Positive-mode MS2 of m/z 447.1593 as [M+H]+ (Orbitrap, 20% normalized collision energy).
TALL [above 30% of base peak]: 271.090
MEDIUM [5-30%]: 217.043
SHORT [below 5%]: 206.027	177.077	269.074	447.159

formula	C23H22N6O2S
groups	amide, benzene ring, piperidine, pyrazole, thiazole, pyrimidine
smiles	Cn1cc(-c2cnc(OC3CCN(C(=O)c4nc(-c5ccccc5)cs4)CC3)nc2)cn1
name	5-(1-methyl-1H-pyrazol-4-yl)-2-{[1-(4-phenyl-1,3-thiazole-2-carbonyl)piperidin-4-yl]oxy}pyrimidine
